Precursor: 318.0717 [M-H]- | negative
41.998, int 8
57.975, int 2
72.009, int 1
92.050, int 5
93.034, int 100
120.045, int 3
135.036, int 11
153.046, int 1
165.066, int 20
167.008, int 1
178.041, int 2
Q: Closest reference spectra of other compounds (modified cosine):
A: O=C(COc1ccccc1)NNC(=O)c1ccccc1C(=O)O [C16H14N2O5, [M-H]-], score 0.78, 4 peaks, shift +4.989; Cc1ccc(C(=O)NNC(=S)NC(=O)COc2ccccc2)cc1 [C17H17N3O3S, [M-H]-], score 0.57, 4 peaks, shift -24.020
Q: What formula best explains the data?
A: C15H14FN3O2S
Q: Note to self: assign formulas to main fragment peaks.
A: 165.066 C8H9N2O2-; 93.034 C6H5O-; 41.998 CNO-
Q: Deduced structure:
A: c1(NC(=S)NNC(=O)COc2ccccc2)ccc(F)cc1
Q: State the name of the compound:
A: N-(4-fluorophenyl)-2-(phenoxyacetyl)hydrazinecarbothioamide
Q: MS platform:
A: Orbitrap ID-X
Q: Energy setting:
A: NCE 30
